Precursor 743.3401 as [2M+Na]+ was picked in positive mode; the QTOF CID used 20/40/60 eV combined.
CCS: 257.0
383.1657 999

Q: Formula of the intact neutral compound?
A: C19H22F2N4O
Q: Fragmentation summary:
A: 383.1657 C19H22F2N4NaO+
